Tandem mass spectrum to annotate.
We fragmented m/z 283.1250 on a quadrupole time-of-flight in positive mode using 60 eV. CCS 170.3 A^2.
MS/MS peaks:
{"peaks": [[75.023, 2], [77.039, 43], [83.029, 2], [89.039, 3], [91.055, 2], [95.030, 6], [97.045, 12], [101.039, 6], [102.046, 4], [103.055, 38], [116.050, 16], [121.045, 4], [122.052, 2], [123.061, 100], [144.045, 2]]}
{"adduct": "[M+H]+", "neutral_mass": "282.1168", "precursor_ion": "C17H16FN2O+", "fragments": "123.061 C8H8F+, 116.050 C8H6N+, 103.055 C8H7+, 102.046 C8H6+, 101.039 C8H5+, 97.045 C6H6F+, 95.030 C6H4F+, 77.039 C6H5+", "diagnostic_ions": "77.039 = phenyl", "formula": "C17H15FN2O", "rdbe": "11", "groups": "amide; benzene ring; indole; aryl fluoride", "smiles": "C(NC(=O)c1ccc2cc[nH]c2c1)c1ccc(F)c(C)c1", "name": "N-[(4-fluoro-3-methylphenyl)methyl]-1H-indole-6-carboxamide"}
